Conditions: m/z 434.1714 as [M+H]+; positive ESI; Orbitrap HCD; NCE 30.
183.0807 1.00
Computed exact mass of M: 433.1638. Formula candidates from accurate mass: C24H23N3O5 (+0.8 ppm), C25H19N7O (-2.3 ppm), C13H26ClF2N7O5 (-2.5 ppm); 84 CHNOPSFCl formulas within 5 ppm. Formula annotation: C24H23N3O5. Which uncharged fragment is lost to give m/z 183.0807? C11H13N3O4. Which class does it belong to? Benzenoids > Benzene and substituted derivatives > Diphenylethers. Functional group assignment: tertiary amine; nitro; carbamate; benzene ring; piperazine. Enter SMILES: O=C(Oc1ccc([N+](=O)[O-])cc1)N1CCN(Cc2cccc(Oc3ccccc3)c2)CC1.
